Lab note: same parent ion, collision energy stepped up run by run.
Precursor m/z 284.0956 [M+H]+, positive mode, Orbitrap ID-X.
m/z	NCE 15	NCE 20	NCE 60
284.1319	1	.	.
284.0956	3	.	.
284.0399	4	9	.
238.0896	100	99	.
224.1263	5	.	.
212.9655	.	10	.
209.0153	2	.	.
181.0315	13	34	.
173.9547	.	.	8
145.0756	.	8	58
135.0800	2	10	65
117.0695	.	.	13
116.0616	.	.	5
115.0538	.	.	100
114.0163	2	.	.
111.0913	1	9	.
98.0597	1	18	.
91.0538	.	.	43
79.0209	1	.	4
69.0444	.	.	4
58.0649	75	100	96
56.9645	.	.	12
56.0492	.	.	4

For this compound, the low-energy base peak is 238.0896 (C12H16NO2S+) and the high-energy base peak is 115.0538 (C9H7+).
- Fragment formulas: 238.0896 C12H16NO2S+; 181.0315 C9H9O2S+; 117.0695 C9H9+; 115.0538 C9H7+; 91.0538 C7H7+; 58.0649 C3H8N+
- Write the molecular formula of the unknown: C13H17NO4S
- Best-matching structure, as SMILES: CC(C(=O)O)N(C)S(=O)(=O)c1ccc2c(c1)CCC2
